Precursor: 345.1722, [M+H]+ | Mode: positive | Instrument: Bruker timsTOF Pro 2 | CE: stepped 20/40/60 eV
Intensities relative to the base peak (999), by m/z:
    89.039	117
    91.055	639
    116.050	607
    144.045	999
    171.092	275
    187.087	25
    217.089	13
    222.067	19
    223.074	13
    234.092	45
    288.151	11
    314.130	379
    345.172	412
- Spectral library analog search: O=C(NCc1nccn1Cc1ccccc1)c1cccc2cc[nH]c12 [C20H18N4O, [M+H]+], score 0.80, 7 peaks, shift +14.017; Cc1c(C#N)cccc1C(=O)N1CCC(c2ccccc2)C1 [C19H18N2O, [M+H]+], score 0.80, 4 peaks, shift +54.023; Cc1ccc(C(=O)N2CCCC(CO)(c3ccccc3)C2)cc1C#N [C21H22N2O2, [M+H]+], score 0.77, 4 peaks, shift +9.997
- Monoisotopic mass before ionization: 344.1637
- Deduce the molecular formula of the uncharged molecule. C21H20N4O
- Give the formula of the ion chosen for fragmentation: C21H21N4O+
- Identify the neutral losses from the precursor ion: CH5N (methylamine) to 314.130
- SMILES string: n12ccccc1cc(C(=O)N(C)Cc1nccn1Cc1ccccc1)c2
